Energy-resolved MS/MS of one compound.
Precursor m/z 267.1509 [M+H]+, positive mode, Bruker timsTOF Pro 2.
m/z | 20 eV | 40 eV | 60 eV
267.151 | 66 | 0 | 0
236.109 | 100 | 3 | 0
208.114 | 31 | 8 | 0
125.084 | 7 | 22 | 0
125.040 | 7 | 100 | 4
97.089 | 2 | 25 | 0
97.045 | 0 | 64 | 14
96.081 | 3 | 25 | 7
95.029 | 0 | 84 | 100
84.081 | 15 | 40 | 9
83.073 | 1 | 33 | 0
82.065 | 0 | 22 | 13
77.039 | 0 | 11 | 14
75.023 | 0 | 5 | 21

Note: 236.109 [C13H15FNO2+] is the top peak at low CE, replaced by 95.029 [C6H4F+] once the energy is high.
Deduce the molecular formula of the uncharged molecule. C14H19FN2O2. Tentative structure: CNC1CCCN(C(=O)COc2cccc(F)c2)C1.
